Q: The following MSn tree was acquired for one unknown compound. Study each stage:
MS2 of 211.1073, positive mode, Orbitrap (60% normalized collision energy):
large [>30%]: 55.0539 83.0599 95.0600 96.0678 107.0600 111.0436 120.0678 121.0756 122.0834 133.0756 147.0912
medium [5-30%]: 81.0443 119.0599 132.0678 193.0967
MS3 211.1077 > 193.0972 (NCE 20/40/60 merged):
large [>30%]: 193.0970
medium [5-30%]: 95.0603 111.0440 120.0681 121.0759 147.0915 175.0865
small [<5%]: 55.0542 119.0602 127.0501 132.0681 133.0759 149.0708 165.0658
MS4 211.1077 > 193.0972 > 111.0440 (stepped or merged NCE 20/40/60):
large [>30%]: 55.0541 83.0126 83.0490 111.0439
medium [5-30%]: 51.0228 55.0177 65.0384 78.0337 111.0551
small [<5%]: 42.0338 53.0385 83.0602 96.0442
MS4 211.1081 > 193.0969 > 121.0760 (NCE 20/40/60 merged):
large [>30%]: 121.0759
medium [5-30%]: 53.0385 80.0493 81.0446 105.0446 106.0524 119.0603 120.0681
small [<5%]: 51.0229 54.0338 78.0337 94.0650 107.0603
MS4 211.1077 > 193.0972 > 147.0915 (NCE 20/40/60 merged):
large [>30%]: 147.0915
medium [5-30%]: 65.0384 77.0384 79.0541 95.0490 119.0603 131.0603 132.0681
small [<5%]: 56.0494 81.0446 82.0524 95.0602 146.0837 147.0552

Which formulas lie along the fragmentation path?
C10H15N2O3+ -(H2O)-> C10H13N2O2+ -(C4H6N2)-> C6H7O2+
C10H15N2O3+ -(H2O)-> C10H13N2O2+ -(C3H4O2)-> C7H9N2+
C10H15N2O3+ -(H2O)-> C10H13N2O2+ -(CH2O2)-> C9H11N2+
adduct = [M+H]+
formula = C10H14N2O3
smiles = Cn1ccnc1C1OCCCC1C(=O)O
